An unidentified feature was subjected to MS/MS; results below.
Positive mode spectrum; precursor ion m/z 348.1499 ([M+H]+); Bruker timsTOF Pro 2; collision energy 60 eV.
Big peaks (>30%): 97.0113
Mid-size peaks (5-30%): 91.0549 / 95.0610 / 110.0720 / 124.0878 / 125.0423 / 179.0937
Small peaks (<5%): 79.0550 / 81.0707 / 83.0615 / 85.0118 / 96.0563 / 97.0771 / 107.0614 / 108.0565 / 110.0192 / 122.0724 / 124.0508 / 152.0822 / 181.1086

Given [M+H]+, one obtains M = 348.1499 - 1.0073 = 347.1426 Da.
Accurate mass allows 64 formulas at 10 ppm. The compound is C16H21N5O2S (+3.0 ppm, 9 rings plus double bonds).
Fragment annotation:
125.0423 C7H9S+, loss of C9H13N5O2
124.0878 C6H10N3+, loss of C10H12N2O2S
110.0720 C5H8N3+, loss of C11H14N2O2S
97.0113 C5H5S+, loss of C11H17N5O2
95.0610 C5H7N2+, loss of C11H15N3O2S
Fragment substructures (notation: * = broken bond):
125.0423 *C(CC)c1cccs1
124.0878 *CCN(*)c1cnn(C)c1
110.0720 *CN(*)c1cnn(C)c1
97.0113 *C(*)c1cccs1
Result: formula C16H21N5O2S, SMILES CCC(NC(=O)N1CCN(c2cnn(C)c2)C(=O)C1)c1cccs1
